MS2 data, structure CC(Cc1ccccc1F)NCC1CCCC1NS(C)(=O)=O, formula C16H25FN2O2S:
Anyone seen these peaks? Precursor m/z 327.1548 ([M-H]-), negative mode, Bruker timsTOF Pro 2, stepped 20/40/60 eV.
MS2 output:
93.9979;0.04 CH4NO2S-|109.0461;0.34 C7H6F-|160.0429;0.04 C6H10NO2S-|191.0857;0.29 C7H15N2O2S-|217.1014;0.48 C9H17N2O2S-|307.1493;0.14 C16H23N2O2S-|327.1556;1.00 C16H24FN2O2S-
CCS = 175.9
